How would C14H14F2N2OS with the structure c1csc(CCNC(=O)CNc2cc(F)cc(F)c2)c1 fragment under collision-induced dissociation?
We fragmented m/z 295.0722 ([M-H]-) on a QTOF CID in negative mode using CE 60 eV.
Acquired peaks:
{"peakList": [[128.0312, 27, "C6H4F2N-"], [113.0213, 77, "C6H3F2-"], [108.0267, 3], [96.0044, 54, "C5H4S-"], [93.0147, 100, "C6H2F-"], [87.0124, 9], [82.9963, 2, "C4H3S-"], [73.0083, 8, "C6H-"], [72.0011, 5]]}
CCS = 169.8
